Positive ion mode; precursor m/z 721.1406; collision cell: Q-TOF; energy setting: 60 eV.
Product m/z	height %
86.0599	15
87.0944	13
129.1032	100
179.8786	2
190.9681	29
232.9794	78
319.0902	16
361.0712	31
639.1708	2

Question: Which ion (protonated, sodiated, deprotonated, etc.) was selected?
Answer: [2M+H]+
Question: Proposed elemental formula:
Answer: C13H17ClN4O4S
Question: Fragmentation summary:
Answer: 129.1032 C6H13N2O+, 86.0599 C4H8NO+
Question: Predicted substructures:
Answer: amide; piperazine; aryl chloride
Question: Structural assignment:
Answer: CC(=O)N1CCN(C(=O)CCNC(=O)c2snc(O)c2Cl)CC1
